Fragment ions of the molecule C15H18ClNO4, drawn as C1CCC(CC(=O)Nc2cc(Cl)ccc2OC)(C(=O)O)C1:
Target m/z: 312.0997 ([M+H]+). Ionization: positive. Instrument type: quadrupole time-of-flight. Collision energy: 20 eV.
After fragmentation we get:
BEGIN PEAKS
> 67.0555 3 (C5H7+)
> 81.0703 8 (C6H9+)
> 109.0658 14 (C7H9O+)
> 123.0669 3
> 127.0752 22 (C7H11O2+)
> 155.0676 8
> 158.0370 100 (C7H9ClNO+)
> 266.0928 37 (C14H17ClNO2+)
> 267.1054 2
> 294.0877 76 (C15H17ClNO3+)
END PEAKS
Collision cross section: 171.8
